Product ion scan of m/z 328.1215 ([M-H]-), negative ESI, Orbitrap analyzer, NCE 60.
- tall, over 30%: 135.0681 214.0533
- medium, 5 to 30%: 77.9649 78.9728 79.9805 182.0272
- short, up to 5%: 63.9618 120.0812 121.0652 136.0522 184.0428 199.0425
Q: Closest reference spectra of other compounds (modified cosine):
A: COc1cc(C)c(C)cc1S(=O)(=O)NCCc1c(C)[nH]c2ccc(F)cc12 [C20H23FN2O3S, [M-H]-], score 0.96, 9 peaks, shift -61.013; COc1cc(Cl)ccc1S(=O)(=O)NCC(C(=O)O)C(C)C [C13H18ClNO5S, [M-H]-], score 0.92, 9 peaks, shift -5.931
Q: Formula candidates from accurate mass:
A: C10H24ClN5O3S (-0.2 ppm), C9H24N5O4PS (+0.3 ppm), C11H17ClFN9 (+2.5 ppm), C15H23NO5S (-2.8 ppm), C15H20FNO6 (+4.0 ppm); 21 CHNOPSFCl formulas within 5 ppm
Q: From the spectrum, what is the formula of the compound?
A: C15H23NO5S
Q: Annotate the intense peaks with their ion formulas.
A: 214.0533 C9H12NO3S-; 182.0272 C8H8NO2S-; 79.9805 H2NO2S-; 78.9728 HNO2S-; 77.9649 NO2S-
Q: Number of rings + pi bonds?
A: 5
Q: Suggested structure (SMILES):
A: COc1cc(C)c(C)cc1S(=O)(=O)NCC1(O)CCOCC1
